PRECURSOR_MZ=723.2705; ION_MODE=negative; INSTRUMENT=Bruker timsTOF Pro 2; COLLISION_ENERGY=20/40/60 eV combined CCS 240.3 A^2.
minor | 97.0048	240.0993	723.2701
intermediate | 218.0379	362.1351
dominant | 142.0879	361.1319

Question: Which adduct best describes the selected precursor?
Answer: [2M-H]-
Question: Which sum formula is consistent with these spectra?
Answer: C17H19FN4O4
Question: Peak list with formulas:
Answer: 361.1319 C17H18FN4O4-; 142.0879 C7H12NO2-
Question: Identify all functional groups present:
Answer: carboxylic acid; urea; benzene ring; piperidine; aryl fluoride
Question: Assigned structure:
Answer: O=C(O)CC1CCCN(C(=O)NCc2nc(-c3cccc(F)c3)no2)C1
